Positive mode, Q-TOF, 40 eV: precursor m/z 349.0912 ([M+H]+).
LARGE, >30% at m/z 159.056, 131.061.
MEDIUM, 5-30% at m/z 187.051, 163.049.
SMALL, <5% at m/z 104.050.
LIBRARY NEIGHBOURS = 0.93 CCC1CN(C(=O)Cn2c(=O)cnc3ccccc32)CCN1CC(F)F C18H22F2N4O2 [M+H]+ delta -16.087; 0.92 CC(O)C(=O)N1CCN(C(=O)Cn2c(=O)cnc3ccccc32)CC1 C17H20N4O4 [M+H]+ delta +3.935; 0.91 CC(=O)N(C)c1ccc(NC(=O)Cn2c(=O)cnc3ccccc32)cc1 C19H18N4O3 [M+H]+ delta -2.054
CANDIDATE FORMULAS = C16H11F3N4O2 (+1.5 ppm), C15H17N4O2PS (+8.4 ppm), C8H21ClN6O3S2 (+9.8 ppm); 114 CHNOPSFCl formulas within 10 ppm
FORMULA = C16H11F3N4O2
RDBE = 12
SMILES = O=C(Cn1c(=O)cnc2ccccc21)Nc1cc(C(F)(F)F)ccn1
